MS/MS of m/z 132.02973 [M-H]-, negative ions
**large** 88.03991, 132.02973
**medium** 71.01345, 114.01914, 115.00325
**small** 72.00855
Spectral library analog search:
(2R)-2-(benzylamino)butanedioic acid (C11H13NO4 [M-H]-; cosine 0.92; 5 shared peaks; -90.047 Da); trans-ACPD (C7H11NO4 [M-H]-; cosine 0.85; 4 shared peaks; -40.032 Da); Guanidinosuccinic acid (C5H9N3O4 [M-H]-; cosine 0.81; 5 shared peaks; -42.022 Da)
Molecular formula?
C4H7NO4
Major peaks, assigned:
115.00325 C4H3O4-, 114.01914 C4H4NO3-, 88.03991 C3H6NO2-, 71.01345 C3H3O2-
Class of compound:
Carboxylic acids and derivatives / Amino acids, peptides, and analogues
What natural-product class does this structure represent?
Amino acids and Peptides / Small peptides
Enter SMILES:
C(=O)(O)CC(N)C(=O)O
Instrument:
Orbitrap ID-X, MSn scans merged into one pseudo-MS2
Which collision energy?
stepped or merged NCE 20/30/40/60
